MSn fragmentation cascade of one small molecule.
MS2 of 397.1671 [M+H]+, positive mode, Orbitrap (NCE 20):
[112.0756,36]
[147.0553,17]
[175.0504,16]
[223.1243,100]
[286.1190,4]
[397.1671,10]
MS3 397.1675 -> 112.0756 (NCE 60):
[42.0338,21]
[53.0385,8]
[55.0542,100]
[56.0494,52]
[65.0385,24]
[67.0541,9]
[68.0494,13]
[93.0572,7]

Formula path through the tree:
C21H22FN4O3+ -(C15H12FN3O2)-> C6H10NO+
FORMULA	C21H21FN4O3
SMILES	O=C(Nc1cccc(F)c1)C1CCN(C(=O)Cn2c(=O)[nH]c3ccccc32)CC1
